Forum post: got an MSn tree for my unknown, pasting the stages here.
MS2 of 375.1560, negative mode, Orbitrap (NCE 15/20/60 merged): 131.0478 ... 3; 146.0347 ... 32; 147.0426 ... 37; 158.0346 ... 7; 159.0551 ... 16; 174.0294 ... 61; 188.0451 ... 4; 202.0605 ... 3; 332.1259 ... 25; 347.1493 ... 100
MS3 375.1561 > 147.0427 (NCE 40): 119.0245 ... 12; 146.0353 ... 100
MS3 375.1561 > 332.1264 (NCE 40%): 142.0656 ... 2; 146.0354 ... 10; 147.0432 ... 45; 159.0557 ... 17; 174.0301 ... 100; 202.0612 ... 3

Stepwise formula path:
C20H19N6O2- -(CH3N2)-> C19H16N4O2-
- Which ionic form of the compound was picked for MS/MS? [M-H]-
- Molecular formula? C20H20N6O2
- Proposed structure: COc1ccc(NC(=O)CCCc2c[nH]c3ccccc23)cc1-n1cnnn1
